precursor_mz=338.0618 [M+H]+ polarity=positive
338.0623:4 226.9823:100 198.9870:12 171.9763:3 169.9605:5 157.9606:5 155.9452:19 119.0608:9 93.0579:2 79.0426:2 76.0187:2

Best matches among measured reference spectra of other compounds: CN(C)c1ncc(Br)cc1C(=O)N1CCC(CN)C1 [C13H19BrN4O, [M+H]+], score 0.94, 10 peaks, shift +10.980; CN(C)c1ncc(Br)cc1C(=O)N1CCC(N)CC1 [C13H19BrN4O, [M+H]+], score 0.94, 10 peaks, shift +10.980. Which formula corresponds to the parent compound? C13H16BrN5O. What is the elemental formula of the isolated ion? C13H17BrN5O+. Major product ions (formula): 226.9823 C8H8BrN2O+; 198.9870 C7H8BrN2+; 169.9605 C6H5BrN+; 157.9606 C5H5BrN+; 155.9452 C5H3BrN+; 119.0608 C7H7N2+. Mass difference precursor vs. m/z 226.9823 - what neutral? C5H9N3. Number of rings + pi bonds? 8. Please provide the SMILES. C(=O)(c1cc(Br)cnc1N(C)C)N(C)c1cnn(C)c1. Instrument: Bruker timsTOF Pro 2. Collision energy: 20/40/60 eV combined. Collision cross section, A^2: 166.2.
